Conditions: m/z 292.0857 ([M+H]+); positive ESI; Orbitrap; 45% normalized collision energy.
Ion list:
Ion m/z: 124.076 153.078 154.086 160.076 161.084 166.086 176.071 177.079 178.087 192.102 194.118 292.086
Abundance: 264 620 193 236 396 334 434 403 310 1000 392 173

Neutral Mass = 291.0777
Precursor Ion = C11H18NO6S+
Fragments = 192.102 C11H14NO2+; 177.079 C10H11NO2+; 176.071 C10H10NO2+; 161.084 C10H11NO+; 153.078 C8H11NO2+
Formula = C11H17NO6S
Rdbe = 4
Groups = alcohol, methoxy, aniline nitrogen, sulfonic acid, benzene ring
Smiles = COc1cc(NCC(O)CS(=O)(=O)O)cc(OC)c1
